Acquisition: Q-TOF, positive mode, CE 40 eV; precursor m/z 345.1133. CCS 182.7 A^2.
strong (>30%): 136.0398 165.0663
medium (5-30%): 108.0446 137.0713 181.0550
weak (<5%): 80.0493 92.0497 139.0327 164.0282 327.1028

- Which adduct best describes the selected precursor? [M+H]+
- Which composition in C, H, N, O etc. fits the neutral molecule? C15H16N6O2S
- Functional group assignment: amide; pyrazole; thiazole
- Compound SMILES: c1(C(=O)Nc2nc(-c3cnn(C)c3)cs2)c(C)c(C)nn(C)c1=O
